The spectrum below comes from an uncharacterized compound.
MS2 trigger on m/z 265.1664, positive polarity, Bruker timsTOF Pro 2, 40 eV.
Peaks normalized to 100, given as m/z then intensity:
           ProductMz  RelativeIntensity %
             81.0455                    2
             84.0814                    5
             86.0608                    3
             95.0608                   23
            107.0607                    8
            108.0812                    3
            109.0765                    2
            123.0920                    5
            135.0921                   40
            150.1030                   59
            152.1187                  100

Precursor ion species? [M+H]+. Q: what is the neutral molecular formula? C13H20N4O2. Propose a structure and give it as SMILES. CC(=O)NC(C)C(=O)N1CCC(c2c[nH]cn2)CC1.
